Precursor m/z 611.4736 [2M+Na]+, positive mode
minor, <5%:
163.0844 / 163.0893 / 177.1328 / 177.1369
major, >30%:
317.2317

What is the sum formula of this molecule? C16H30N4O. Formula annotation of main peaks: 317.2317 C16H30N4NaO+; 177.1369 C9H18N2Na+; 163.0844 C7H12N2NaO+. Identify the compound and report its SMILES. C1(CN2CCC(NC(=O)NC3CCCCC3N)CC2)CC1. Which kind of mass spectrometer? Bruker timsTOF Pro 2. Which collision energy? stepped 20/40/60 eV. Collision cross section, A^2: 270.1.
